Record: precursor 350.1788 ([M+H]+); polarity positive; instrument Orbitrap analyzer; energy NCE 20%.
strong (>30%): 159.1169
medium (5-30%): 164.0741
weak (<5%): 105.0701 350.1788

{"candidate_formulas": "C19H27NO3S (+1.0 ppm), C14H28ClN5OS (+3.5 ppm), C13H28N5O2PS (+4.0 ppm), C12H21F6N5 (+4.0 ppm); 19 CHNOPSFCl formulas within 5 ppm", "formula": "C19H27NO3S", "groups": "amide, sulfone, benzene ring, piperidine", "smiles": "Cc1cccc(C2(C(=O)N3CCCC(S(C)(=O)=O)C3)CCCC2)c1"}
